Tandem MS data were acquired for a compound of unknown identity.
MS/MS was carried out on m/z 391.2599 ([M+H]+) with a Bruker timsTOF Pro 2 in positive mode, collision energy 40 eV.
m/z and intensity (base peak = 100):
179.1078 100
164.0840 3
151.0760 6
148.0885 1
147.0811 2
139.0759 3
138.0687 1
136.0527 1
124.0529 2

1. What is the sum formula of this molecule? C22H34N2O4
2. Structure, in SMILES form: COc1ccc(C(C)(C)C(=O)N2CCN(CC3CCOCC3)CC2)cc1OC
